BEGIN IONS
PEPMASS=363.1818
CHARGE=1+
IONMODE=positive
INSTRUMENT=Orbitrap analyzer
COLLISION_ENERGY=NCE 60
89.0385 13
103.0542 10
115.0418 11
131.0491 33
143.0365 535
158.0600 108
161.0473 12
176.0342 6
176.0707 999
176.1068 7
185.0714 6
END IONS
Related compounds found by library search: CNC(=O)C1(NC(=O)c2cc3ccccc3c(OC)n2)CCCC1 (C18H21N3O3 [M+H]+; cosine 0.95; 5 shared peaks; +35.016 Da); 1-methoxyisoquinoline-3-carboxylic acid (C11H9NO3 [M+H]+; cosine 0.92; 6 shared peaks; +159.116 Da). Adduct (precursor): [M+H]+. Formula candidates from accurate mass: C21H22N4O2 (+0.7 ppm), C18H31FO2S2 (-1.2 ppm), C18H23FN4O3 (-2.5 ppm); 35 CHNOPSFCl formulas within 5 ppm. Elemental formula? C21H22N4O2. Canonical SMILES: c1nccc(C)c1N1CCN(C(=O)c2cc3ccccc3c(OC)n2)CC1.
